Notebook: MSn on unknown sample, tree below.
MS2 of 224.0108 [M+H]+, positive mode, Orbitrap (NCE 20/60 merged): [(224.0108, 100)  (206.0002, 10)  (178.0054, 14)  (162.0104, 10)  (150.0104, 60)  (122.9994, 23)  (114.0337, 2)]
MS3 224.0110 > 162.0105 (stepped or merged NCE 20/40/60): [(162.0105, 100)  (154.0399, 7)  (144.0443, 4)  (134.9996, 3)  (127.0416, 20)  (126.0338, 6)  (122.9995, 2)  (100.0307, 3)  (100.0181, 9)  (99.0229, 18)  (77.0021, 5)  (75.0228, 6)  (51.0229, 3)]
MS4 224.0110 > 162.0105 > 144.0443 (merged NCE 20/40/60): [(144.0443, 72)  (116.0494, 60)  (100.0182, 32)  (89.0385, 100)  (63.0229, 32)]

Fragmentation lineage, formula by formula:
C10H7ClNO3+ -(CH2O3)-> C9H5ClN+
Empirical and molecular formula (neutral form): C10H6ClNO3
SMILES: O=C(O)c1c[nH]c2ccc(Cl)cc2c1=O
